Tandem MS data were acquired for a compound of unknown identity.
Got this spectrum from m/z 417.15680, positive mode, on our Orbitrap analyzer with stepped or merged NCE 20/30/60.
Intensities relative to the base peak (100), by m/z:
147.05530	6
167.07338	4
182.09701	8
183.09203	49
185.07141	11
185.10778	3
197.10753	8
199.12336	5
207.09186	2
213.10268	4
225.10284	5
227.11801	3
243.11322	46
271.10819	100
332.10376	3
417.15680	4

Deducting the [M+H-H2O]+ adduct from the precursor gives 417.15680 + 17.0033 = 434.1601 Da.
Formula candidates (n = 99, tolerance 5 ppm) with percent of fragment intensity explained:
C20H23FN4O6 -0.2 ppm, 99%
C16H22N10O3S +0.9 ppm, 100%
C23H22N4O5 +2.5 ppm, 100%
Coverage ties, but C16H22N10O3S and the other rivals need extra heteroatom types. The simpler C23H22N4O5 is right (+2.5 ppm; RDBE 15).
Fragment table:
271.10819 C15H15N2O3+, loss of C8H6N2O
243.11322 C14H15N2O2+, loss of C9H6N2O2
197.10753 C13H13N2+, loss of C10H8N2O4
185.07141 C11H9N2O+, loss of C12H12N2O3
183.09203 C12H11N2+, loss of C11H10N2O4
182.09701 C13H12N+, loss of C10H9N3O4
147.05530 C8H7N2O+, loss of C15H14N2O3
Top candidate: Tryptoquivaline Q, C23H22N4O5, SMILES CC1(C)NC2N(C1=O)c1ccccc1C2(O)CC(C(=O)O)n1cnc2ccccc2c1=O
Classification: Organoheterocyclic compounds > Diazanaphthalenes > Benzodiazines
